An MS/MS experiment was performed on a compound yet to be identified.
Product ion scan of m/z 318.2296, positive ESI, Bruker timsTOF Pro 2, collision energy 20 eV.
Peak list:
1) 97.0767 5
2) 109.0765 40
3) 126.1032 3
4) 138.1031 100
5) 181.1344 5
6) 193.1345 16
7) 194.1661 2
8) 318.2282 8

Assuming [M+H]+, what neutral mass results? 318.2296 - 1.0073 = 317.2223 Da.
Exam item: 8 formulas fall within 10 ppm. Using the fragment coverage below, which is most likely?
C14H28FN5O2 -1.2 ppm, 100%
C17H27N5O +2.4 ppm, 100%
C15H32N3O2P -2.8 ppm, 100%
C16H31NO5 +6.6 ppm, 62%
C14H31N5OS -8.2 ppm, 91%
Coverage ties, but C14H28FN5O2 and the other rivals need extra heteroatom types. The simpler C17H27N5O is right (+2.4 ppm; RDBE 7).
Assigned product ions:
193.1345 C11H17N2O+, loss of C6H11N3
181.1344 C10H17N2O+, loss of C7H11N3
138.1031 C7H12N3+, loss of C10H16N2O
109.0765 C6H9N2+, loss of C11H19N3O
97.0767 C5H9N2+, loss of C12H19N3O
Putative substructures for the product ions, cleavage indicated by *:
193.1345 *CC1CCOC1c1c(C)nn(C)c1C
181.1344 *C1CCOC1c1c(C)nn(C)c1C
138.1031 *CNCc1nccn1CC
97.0767 *c1nccn1CC
This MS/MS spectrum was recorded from Cc1nn(C)c(C)c1C1OCCC1CNCc1nccn1CC, which has the formula C17H27N5O.
